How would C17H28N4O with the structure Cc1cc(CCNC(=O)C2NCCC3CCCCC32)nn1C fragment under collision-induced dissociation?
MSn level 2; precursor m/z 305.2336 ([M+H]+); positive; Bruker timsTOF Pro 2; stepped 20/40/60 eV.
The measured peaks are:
Ion m/z = 109.1021,123.0924,138.1283,140.1190,305.2337
rel. int. = 0.14,0.25,1.00,0.37,0.61
ion = C8H13+,C7H11N2+,C9H16N+,C7H14N3+,C17H29N4O+
